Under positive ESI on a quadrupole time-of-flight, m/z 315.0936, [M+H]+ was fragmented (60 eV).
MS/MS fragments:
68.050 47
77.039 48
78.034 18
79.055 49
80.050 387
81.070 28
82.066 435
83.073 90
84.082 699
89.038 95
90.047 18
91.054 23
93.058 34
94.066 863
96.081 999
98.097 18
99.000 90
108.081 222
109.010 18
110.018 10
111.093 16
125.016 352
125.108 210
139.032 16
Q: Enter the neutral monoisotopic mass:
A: 314.0856
Q: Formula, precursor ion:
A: C14H20ClN2O2S+
Q: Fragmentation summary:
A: 125.108 C7H13N2+, 125.016 C5H5N2S+, 108.081 C7H10N+, 96.081 C6H10N+, 94.066 C6H8N+, 84.082 C5H10N+, 82.066 C5H8N+, 80.050 C5H6N+
Q: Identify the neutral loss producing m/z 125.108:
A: C7H7ClO2S
Q: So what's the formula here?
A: C14H19ClN2O2S
Q: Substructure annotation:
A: secondary amine, sulfonamide, benzene ring, piperidine, pyrrolidine, aryl chloride
Q: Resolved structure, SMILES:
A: Cc1cccc(Cl)c1S(=O)(=O)N1CCCC2CNCC21
